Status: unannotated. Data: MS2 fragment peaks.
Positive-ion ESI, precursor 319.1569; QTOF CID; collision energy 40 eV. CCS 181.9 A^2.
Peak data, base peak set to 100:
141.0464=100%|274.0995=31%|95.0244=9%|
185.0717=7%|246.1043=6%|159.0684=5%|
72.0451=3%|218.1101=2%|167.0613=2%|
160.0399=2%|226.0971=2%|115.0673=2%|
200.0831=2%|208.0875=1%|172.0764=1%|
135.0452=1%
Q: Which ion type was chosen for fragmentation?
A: [M+H]+
Q: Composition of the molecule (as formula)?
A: C16H19FN4O2
Q: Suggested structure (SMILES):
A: n1cc(C(=O)Nc2cc(C(=O)N(C)C)ccc2C)cn1CCF
